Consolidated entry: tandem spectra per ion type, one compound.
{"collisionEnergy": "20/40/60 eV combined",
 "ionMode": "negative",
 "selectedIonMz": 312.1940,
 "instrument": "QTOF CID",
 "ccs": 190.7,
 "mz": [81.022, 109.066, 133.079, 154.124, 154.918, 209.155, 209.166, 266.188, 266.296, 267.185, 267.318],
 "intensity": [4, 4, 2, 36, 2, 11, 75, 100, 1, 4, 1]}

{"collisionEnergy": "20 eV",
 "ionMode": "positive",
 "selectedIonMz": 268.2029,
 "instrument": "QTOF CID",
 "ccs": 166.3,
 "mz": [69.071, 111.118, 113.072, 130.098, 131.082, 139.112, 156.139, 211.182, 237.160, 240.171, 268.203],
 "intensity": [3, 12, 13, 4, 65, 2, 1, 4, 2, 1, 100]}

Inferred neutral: 267.1958 from 312.1940 as [M+HCOO]-, 267.1956 from 268.2029 as [M+H]+
1. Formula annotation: C14H25N3O2
2. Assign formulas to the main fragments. from the [M+H]+ precursor, 211.182 C12H23N2O+, 130.098 C5H12N3O+, 113.072 C5H9N2O+, 111.118 C8H15+, 69.071 C5H9+
3. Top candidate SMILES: CNC(=O)NC1CN(C(=O)C2(CC(C)C)CCC2)C1
4. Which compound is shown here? 3-methyl-1-{1-[1-(2-methylpropyl)cyclobutanecarbonyl]azetidin-3-yl}urea
